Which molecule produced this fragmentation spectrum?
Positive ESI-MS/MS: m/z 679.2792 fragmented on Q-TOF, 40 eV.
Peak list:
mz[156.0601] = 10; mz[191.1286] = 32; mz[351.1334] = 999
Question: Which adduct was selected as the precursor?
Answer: [2M+Na]+
Question: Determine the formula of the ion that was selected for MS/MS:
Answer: C32H34F2N12NaO2+
Question: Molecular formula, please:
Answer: C16H17FN6O
Question: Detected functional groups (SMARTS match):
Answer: aniline nitrogen; benzene ring; piperidine; pyrazole; pyrimidine; aryl fluoride
Question: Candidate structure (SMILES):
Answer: O=c1nc(N2CCC(Nc3ccc(F)cc3)CC2)[nH]c2[nH]ncc12
